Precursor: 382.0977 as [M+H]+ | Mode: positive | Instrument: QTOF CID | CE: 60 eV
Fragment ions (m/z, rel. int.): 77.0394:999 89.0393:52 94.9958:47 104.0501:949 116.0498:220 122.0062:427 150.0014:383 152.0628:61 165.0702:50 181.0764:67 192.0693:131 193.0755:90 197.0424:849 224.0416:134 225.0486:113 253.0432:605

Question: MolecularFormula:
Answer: C18H15N5O3S
Question: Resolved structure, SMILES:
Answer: O=C(NCCc1nc(=O)o[nH]1)c1cn(-c2ccccc2)nc1-c1cccs1
